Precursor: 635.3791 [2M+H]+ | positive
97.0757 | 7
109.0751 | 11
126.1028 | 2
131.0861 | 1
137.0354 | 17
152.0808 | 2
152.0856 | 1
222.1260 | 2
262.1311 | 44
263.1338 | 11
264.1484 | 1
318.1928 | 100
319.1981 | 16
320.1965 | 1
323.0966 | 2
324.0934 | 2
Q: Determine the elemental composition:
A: C16H23N5O2
Q: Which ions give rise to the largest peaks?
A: 318.1928 C16H24N5O2+, 262.1311 C12H16N5O2+, 137.0354 C6H5N2O2+, 109.0751 C6H9N2+, 97.0757 C5H9N2+
Q: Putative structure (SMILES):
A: Cc1c(CNC(=O)Nc2ccc(OCC(C)C)nc2)cnn1C
Q: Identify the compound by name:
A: 3-[(1,5-dimethyl-1H-pyrazol-4-yl)methyl]-1-[6-(2-methylpropoxy)pyridin-3-yl]urea
Q: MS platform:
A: Bruker timsTOF Pro 2
Q: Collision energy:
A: 20/40/60 eV combined
